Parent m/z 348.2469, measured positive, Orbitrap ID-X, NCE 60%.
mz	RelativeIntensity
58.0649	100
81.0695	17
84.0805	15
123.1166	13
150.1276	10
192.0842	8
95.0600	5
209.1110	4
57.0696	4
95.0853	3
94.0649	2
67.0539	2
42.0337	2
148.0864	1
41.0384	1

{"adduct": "[M+H]+", "precursor_ion": "C20H34N3S+", "diagnostic_ions": "84.0805 = tetrahydropyridinium (piperidine type); 57.0696 = butyl cation", "formula": "C20H33N3S", "smiles": "CCCCc1ccc(NC(=S)NC2CC(C)(C)NC(C)(C)C2)cc1"}
